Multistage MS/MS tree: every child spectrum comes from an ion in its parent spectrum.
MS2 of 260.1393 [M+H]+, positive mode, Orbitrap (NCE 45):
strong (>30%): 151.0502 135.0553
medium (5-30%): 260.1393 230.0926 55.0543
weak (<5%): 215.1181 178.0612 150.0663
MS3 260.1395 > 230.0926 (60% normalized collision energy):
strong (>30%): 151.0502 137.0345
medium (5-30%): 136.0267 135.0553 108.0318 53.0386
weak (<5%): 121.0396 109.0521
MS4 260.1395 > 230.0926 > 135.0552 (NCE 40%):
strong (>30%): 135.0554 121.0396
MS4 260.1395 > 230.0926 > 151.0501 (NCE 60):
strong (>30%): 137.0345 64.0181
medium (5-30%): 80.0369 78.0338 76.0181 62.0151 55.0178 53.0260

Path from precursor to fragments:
C14H18N3O2+ -(C2H6)-> C12H12N3O2+ -(C5H5NO)-> C7H7N2O+
- What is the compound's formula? C14H17N3O2
- In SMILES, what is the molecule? c1c(-c2noc(C(C)(C)C3CC3)n2)ccnc1OC
- Assigned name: 4-[5-(2-cyclopropylpropan-2-yl)-1,2,4-oxadiazol-3-yl]-2-methoxypyridine
